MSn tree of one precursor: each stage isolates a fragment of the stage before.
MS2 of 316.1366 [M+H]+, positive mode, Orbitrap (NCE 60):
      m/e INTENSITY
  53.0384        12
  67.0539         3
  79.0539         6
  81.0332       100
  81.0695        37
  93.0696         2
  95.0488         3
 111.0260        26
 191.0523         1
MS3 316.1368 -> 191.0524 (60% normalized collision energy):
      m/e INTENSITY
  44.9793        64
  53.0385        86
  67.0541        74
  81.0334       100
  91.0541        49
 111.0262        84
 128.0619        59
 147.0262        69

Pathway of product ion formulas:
C18H22NO2S+ -(C7H11NO)-> C11H11OS+
formula	C18H21NO2S
smiles	O=C(C1CC=CCC1)N(CCc1cccs1)Cc1ccoc1
